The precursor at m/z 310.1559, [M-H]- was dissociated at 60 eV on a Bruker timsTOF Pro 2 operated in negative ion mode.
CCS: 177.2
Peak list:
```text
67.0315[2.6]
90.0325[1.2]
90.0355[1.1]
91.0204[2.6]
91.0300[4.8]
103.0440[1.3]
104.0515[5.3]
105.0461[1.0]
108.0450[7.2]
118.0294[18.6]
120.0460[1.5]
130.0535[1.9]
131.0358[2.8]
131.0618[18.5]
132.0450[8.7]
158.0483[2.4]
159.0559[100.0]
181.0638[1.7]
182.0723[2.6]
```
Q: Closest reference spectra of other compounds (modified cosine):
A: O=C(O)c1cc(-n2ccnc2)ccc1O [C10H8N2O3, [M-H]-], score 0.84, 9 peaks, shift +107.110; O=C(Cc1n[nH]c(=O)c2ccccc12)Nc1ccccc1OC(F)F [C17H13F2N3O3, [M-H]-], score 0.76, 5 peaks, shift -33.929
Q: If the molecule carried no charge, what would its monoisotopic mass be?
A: 311.1634
Q: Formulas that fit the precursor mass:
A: C18H21N3O2 (-0.6 ppm), C9H23FN7O2P (-1.0 ppm), C13H22ClN7 (+2.1 ppm), C13H24F3N3S (-3.6 ppm), C16H20F3N3 (+7.2 ppm); 25 CHNOPSFCl formulas within 10 ppm
Q: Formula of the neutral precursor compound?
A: C18H21N3O2
Q: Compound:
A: N-(dicyclopropylmethyl)-2-[3-(1H-imidazol-1-yl)phenoxy]acetamide
Q: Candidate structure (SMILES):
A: O=C(COc1cccc(-n2ccnc2)c1)NC(C1CC1)C1CC1
